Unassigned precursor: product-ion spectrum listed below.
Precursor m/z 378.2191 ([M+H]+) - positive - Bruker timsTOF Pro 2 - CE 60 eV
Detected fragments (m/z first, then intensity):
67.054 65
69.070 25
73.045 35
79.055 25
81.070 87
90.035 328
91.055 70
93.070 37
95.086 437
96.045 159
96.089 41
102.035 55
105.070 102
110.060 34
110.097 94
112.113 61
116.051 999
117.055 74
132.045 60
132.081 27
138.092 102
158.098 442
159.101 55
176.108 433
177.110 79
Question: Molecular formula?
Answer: C20H28FN3O3
Question: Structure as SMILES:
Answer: CC1(F)CCCCN(C(=O)NC(C(=O)N2CCOCC2)c2ccccc2)C1
